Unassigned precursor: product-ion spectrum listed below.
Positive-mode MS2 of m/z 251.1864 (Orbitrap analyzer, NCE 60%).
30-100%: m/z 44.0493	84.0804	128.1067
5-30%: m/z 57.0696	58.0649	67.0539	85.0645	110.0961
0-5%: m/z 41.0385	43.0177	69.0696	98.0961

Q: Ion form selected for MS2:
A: [M+H]+
Q: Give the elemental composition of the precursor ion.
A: C13H23N4O+
Q: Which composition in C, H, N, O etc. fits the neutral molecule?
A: C13H22N4O
Q: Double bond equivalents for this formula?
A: 5
Q: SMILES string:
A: CC1CN(Cc2nnc(C3CC3)n2C)CCC1O
